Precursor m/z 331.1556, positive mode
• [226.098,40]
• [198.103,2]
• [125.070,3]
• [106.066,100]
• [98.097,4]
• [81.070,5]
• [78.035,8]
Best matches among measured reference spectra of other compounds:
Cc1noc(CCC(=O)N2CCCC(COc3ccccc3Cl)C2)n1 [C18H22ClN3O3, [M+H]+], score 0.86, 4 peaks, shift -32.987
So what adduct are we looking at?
[M+H-H2O]+
Formulas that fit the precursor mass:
C20H20N4O2 (+0.8 ppm), C17H26F2O3S (+5.2 ppm), C17H24N4O2S (-8.9 ppm); 62 CHNOPSFCl formulas within 10 ppm
Proposed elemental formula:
C20H20N4O2
Functional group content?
amide, aniline nitrogen, benzene ring, pyridine
Which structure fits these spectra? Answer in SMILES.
Cc1cc(=O)c(C(=O)Nc2ccccc2NCCc2ccccn2)c[nH]1
Instrument:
Bruker timsTOF Pro 2
Which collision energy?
40 eV
Collision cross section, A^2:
176.7
